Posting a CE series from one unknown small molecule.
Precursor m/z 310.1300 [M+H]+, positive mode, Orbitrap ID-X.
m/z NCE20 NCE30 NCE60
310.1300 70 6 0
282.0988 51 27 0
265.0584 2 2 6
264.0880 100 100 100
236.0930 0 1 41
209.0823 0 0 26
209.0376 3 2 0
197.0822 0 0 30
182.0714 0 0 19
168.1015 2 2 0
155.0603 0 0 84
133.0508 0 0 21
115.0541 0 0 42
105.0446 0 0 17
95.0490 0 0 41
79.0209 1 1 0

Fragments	282.0988 C14H12N5O2+; 264.0880 C14H10N5O+; 236.0930 C13H10N5+; 155.0603 C10H7N2+
Formula	C16H15N5O2
Name	ethyl 5-amino-1-(6-phenyl-3-pyridazinyl)-1H-pyrazole-4-carboxylate
Smiles	n1nc(-n2ncc(C(=O)OCC)c2N)ccc1-c1ccccc1
